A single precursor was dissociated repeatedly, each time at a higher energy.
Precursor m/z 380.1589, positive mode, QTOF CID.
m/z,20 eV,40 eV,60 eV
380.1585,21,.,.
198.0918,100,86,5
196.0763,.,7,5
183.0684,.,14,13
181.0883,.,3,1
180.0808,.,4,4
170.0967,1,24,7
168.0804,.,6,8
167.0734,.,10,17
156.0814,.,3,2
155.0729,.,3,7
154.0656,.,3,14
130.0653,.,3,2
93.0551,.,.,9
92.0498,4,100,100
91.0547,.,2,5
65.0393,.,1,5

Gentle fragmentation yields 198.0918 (C13H12NO+) as the main ion, while stronger fragmentation makes 92.0498 (C6H6N+) the main ion.
What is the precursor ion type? [M+H]+. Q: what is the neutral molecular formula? C19H20F3N3O2. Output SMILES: O=C1CN(Cc2ccccc2OCc2cccnc2)CCN1CC(F)(F)F.
